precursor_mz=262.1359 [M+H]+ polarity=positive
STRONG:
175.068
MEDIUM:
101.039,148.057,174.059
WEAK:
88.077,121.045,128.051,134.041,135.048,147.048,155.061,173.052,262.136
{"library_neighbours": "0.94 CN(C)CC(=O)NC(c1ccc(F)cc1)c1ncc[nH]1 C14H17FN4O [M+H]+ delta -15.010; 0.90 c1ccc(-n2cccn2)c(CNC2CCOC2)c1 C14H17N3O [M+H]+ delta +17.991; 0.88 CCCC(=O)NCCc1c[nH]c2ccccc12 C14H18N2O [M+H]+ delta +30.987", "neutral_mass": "261.1277", "candidate_formulas": "C12H21FNO2P (-2.9 ppm), C14H16FN3O (+3.4 ppm), C8H18F3N3O3 (-5.4 ppm); 12 CHNOPSFCl formulas within 10 ppm", "formula": "C14H16FN3O", "fragments": "175.068 C10H8FN2+; 174.059 C10H7FN2+; 148.057 C9H7FN+", "smiles": "CCCC(=O)NC(c1ccc(F)cc1)c1ncc[nH]1", "name": "N-[(4-fluorophenyl)(1H-imidazol-2-yl)methyl]butanamide", "instrument": "Bruker timsTOF Pro 2", "collision_energy": "stepped 20/40/60 eV", "ccs": "162.2"}
